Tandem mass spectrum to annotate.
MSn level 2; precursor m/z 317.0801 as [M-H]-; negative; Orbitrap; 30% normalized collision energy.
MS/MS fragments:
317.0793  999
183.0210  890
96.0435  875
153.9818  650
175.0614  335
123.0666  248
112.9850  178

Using [M-H]-, the arithmetic 317.0801 + 1.0073 gives 318.0874 Da for M.
Q: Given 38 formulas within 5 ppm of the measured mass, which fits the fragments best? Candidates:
C14H15N4O3P -2.5 ppm, 94%
C15H15ClN4O2 -3.1 ppm, 94%
C8H20ClFN6S2 +3.3 ppm, 87%
C10H12F2N6O4 -4.5 ppm, 94%
C15H15ClN4O2 and C14H15N4O3P tie on the fragments. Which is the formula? C15H15ClN4O2 (-3.1 ppm, RDBE 10).
Product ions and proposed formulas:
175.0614 C8H7N4O-, loss of C7H7ClO
96.0435 C3H4N4-, loss of C12H10ClO2
Pieces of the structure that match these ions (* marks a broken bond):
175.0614 *c1ccc(CNc2n[nH]c(C)n2)o1
96.0435 *Nc1n[nH]c(C)n1
We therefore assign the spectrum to c1cc(CNc2n[nH]c(C)n2)oc1-c1ccc(OC)c(Cl)c1, a compound of formula C15H15ClN4O2.
